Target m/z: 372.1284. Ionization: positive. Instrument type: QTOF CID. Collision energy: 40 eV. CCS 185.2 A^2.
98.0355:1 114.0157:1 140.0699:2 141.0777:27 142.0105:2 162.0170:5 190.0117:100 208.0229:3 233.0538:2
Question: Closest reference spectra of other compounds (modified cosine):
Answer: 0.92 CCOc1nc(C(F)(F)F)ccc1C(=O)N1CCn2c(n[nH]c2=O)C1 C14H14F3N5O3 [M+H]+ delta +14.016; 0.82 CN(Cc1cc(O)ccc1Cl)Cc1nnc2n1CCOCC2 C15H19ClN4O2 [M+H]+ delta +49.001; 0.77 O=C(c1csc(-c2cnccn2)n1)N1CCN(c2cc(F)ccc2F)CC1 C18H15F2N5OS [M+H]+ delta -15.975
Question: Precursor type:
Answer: [M+H]+
Question: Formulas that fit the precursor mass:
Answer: C18H18FN5OS (-1.3 ppm), C16H21NO9 (-1.4 ppm), C15H16F3N5O3 (+1.6 ppm); 99 CHNOPSFCl formulas within 10 ppm
Question: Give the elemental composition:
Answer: C15H16F3N5O3
Question: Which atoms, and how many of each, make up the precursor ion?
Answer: C15H17F3N5O3+
Question: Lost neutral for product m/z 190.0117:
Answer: C8H14N4O
Question: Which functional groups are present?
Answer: amide, pyridine, trifluoromethyl
Question: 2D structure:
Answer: O=C(c1ccc(C(F)(F)F)nc1OC(C)C)N1CCn2c(n[nH]c2=O)C1
